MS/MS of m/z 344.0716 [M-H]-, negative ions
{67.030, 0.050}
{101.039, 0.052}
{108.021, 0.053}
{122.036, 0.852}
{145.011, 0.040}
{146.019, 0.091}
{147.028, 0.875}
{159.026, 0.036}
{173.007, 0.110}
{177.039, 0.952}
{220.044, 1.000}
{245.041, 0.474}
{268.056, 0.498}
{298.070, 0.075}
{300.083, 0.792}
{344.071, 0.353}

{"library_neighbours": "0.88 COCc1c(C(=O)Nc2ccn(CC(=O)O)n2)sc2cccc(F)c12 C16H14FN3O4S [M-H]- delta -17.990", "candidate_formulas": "C16H15N3O4S (+1.6 ppm), C13H17Cl2N5O2 (+8.5 ppm), C11H19ClF2N3O3P (-9.2 ppm); 90 CHNOPSFCl formulas within 10 ppm", "formula": "C16H15N3O4S", "precursor_ion": "C16H14N3O4S-", "fragments": "300.083 C15H14N3O2S-, 220.044 C11H10NO2S-, 177.039 C10H9OS-, 147.028 C9H7S-, 122.036 C5H4N3O-", "neutral_losses": "CO2 (carbon dioxide) to 300.083", "smiles": "COCc1c(C(=O)Nc2ccn(CC(=O)O)n2)sc2ccccc12", "instrument": "Bruker timsTOF Pro 2", "collision_energy": "stepped 20/40/60 eV", "ccs": "189.4"}
